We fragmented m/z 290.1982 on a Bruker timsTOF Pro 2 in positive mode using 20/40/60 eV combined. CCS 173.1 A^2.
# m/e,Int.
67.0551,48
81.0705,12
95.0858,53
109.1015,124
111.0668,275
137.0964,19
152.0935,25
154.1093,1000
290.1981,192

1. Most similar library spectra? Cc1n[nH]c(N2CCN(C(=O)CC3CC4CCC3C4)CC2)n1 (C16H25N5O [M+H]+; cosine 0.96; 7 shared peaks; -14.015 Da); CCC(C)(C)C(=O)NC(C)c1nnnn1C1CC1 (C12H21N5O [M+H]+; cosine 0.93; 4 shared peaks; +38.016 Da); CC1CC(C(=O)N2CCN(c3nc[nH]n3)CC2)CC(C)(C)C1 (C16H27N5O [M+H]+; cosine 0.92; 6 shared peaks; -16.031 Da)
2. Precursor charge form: [M+H]+
3. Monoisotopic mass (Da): 289.1903
4. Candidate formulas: C15H23N5O (+2.3 ppm), C13H28N3O2P (-3.4 ppm), C10H23F4N5 (+6.8 ppm); 8 CHNOPSFCl formulas within 10 ppm
5. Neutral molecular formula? C15H23N5O
6. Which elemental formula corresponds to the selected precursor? C15H24N5O+
7. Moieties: amide, piperazine
8. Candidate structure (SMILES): C1C2CCC1C(CC(=O)N1CCN(c3nc[nH]n3)CC1)C2
9. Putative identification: 2-{bicyclo[2.2.1]heptan-2-yl}-1-[4-(1H-1,2,4-triazol-3-yl)piperazin-1-yl]ethan-1-one
